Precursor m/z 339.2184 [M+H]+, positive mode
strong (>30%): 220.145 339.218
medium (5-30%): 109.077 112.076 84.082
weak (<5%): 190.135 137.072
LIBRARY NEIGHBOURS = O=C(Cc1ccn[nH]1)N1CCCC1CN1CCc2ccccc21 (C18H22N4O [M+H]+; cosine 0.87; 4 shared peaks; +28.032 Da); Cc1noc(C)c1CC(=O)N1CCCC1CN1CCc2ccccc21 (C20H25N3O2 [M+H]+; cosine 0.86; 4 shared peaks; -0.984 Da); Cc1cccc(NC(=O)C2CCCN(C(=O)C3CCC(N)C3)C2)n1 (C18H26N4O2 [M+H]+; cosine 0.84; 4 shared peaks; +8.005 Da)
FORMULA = C20H26N4O
PRECURSOR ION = C20H27N4O+
FRAGMENTS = 220.145 C12H18N3O+, 112.076 C6H10NO+, 109.077 C6H9N2+
RDBE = 10
GROUPS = amide; aniline nitrogen; benzene ring; pyrrolidine; pyrazole
SMILES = c1ccc2c(c1)N(CC1CCCN1C(=O)Cc1c(C)n[nH]c1C)CC2
INSTRUMENT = Bruker timsTOF Pro 2
COLLISION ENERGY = 20/40/60 eV combined
CCS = 181.9
